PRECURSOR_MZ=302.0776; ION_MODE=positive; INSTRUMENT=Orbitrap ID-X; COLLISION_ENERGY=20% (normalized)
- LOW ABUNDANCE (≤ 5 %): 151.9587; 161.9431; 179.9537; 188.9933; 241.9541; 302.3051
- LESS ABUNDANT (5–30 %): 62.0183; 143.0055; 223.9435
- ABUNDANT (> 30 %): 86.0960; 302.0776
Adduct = [M+H]+
Neutral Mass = 301.0703
Precursor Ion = C14H18ClFNOS+
Fragments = 143.0055 C7H5ClF+; 86.0960 C5H12N+; 62.0183 C2H6S+
Formula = C14H17ClFNOS
Rdbe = 6
Groups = amide, thioether, benzene ring, piperidine, aryl fluoride, aryl chloride
Smiles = c1ccc(Cl)c(CSCC(=O)N2CCCCC2)c1F
